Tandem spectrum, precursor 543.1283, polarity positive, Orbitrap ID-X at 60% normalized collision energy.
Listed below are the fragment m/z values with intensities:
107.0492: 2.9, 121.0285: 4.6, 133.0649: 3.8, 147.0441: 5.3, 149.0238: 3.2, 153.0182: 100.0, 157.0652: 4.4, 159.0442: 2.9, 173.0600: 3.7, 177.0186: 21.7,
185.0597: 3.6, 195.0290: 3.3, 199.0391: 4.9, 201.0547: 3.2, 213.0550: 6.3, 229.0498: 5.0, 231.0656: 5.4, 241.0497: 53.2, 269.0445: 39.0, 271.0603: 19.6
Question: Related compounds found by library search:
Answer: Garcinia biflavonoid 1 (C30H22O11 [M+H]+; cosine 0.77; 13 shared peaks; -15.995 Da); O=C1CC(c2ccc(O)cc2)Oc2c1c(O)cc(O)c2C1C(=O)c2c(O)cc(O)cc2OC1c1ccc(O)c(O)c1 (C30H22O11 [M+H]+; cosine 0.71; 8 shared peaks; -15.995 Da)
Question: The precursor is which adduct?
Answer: [M+H]+
Question: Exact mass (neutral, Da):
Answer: 542.1213
Question: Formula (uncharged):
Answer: C30H22O10
Question: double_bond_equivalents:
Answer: 20
Question: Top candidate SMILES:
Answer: O=C1CC(c2ccc(O)cc2)Oc2c1c(O)cc(O)c2C1C(=O)c2c(O)cc(O)cc2OC1c1ccc(O)cc1
Question: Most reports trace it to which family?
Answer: Clusiaceae
